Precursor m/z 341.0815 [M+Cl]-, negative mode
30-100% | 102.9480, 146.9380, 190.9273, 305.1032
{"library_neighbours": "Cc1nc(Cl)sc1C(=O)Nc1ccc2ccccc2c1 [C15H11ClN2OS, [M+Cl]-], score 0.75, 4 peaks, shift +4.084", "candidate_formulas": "C10H14N10S (-0.9 ppm), C17H14N4O2 (+1.4 ppm), C14H18ClF3N2 (+3.4 ppm), C9H18N6O4S (+3.5 ppm), C12H15ClN8 (+4.2 ppm); 24 CHNOPSFCl formulas within 5 ppm", "formula": "C17H14N4O2", "precursor_ion": "C17H14ClN4O2-", "fragments": "305.1032 C17H13N4O2-", "neutral_losses": "ClH (hydrogen chloride) to 305.1032", "groups": "amide; benzene ring; pyridine", "smiles": "Cc1onc(-c2ccccc2)c1C(=O)NN=Cc1ccncc1", "instrument": "Orbitrap ID-X", "collision_energy": "stepped or merged NCE 15/20/60"}
